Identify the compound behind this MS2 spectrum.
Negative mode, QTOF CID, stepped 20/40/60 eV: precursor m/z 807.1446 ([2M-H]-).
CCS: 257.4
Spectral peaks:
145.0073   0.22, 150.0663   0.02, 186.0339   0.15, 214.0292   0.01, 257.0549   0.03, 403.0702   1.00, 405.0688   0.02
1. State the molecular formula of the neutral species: C15H15F3N4O4S
2. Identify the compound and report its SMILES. Cn1cnc(S(=O)(=O)NC2CCN(c3cccc(OC(F)(F)F)c3)C2=O)c1
